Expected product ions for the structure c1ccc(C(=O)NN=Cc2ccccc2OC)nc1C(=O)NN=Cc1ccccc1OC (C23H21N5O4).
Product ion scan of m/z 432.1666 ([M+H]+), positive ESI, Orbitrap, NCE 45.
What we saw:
79.0540  400, 96.0441  427, 107.0489  1000, 124.0390  344, 134.0597  808, 140.0339  476, 167.0449  599, 254.0920  372
